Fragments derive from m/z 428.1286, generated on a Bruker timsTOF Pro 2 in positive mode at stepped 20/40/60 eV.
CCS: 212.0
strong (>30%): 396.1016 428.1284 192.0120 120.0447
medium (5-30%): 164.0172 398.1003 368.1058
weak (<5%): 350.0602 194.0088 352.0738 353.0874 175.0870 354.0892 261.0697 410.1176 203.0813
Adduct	[M+H]+
Neutral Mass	427.1202
Precursor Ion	C21H22N3O5S+
Neutral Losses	CH4O (methanol) to 396.1016
Formula	C21H21N3O5S
Rdbe	13
Groups	ester, amide, methoxy, aniline nitrogen, benzene ring, morpholine, furan
Smiles	COC(=O)c1cc(N2CCOCC2)ccc1NC(=O)c1csc(-c2ccc(C)o2)n1
Name	methyl 2-[2-(5-methylfuran-2-yl)-1,3-thiazole-4-amido]-5-(morpholin-4-yl)benzoate
